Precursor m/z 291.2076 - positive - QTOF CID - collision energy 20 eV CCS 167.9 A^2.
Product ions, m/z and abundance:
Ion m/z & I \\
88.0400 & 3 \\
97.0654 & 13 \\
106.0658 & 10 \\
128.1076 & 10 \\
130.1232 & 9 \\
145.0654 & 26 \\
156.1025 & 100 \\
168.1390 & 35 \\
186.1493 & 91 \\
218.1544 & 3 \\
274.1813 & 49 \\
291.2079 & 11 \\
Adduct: [M+H]+
Formula: C17H26N2O2
Name: 3-amino-N,2-dimethyl-N-[(oxan-2-yl)methyl]-3-phenylpropanamide
Smiles: CC(C(=O)N(C)CC1CCCCO1)C(N)c1ccccc1
